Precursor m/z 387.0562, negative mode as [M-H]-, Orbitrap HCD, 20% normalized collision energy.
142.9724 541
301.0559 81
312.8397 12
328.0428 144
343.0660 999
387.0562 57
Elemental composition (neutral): C19H17ClN2O3S
Which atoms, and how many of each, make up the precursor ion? C19H16ClN2O3S-
Fragment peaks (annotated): 343.0660 C18H16ClN2OS-, 328.0428 C17H13ClN2OS-, 301.0559 C16H14ClN2S-, 142.9724 C6H4ClS-
Class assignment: Indoles and derivatives / Indolyl carboxylic acids and derivatives
Report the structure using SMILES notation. CC(=O)Nc1cccc2c1c(Sc1ccc(Cl)cc1)c(C)n2CC(=O)O
